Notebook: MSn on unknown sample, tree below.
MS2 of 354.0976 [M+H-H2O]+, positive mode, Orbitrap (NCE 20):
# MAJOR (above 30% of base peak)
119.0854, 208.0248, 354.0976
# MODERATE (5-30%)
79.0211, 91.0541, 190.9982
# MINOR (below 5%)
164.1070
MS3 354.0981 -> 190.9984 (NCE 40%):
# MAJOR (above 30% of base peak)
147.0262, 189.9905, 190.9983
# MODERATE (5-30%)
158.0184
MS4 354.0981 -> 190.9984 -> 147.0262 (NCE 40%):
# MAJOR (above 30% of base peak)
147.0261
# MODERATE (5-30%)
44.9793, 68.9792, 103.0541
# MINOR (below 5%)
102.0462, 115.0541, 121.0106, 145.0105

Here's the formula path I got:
C20H20NOS2+ -(C10H13NO)-> C10H7S2+ -(CS)-> C9H7S+
1. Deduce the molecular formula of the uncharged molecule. C20H21NO2S2
2. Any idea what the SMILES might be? CCC(C(=O)NCc1ccc(C(O)c2ccsc2)s1)c1ccccc1
